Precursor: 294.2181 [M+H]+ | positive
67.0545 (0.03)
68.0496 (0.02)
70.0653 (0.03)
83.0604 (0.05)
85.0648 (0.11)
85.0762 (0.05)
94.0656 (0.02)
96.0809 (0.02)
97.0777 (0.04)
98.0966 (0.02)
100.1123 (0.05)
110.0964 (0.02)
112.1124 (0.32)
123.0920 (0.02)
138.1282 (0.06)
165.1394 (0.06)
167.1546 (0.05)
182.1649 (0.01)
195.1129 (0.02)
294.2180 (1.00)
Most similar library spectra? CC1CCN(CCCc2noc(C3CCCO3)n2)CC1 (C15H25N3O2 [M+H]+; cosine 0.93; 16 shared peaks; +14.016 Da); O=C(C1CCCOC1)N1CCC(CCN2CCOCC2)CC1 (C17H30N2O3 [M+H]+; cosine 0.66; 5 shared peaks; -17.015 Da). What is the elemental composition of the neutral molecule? C16H27N3O2. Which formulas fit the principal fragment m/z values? 138.1282 C9H16N+; 112.1124 C7H14N+; 100.1123 C6H14N+; 97.0777 C5H9N2+; 85.0762 C4H9N2+; 85.0648 C5H9O+; 83.0604 C4H7N2+; 67.0545 C5H7+. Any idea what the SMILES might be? CC1CCN(CCCc2noc(C3CCC(C)O3)n2)CC1. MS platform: Bruker timsTOF Pro 2. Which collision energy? 20/40/60 eV combined. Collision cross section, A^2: 166.8.
